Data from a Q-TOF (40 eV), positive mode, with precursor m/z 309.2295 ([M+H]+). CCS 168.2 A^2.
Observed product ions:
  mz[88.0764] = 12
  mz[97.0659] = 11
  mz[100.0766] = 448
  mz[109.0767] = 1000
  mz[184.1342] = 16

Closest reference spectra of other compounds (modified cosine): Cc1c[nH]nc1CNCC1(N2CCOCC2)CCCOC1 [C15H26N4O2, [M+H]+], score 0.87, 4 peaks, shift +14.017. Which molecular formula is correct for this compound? C16H28N4O2. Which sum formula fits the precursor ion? C16H29N4O2+. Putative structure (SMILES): Cc1cnn(C)c1CNCC1(N2CCOCC2)CCCOC1.
